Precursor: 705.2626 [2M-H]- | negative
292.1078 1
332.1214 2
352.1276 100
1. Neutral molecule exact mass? 353.1351
2. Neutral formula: C17H18F3N3O2
3. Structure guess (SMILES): O=C(c1cccc(CO)c1)N1CCCC(c2ncc(C(F)(F)F)[nH]2)C1
4. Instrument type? Bruker timsTOF Pro 2
5. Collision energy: 20/40/60 eV combined
6. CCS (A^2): 243.2
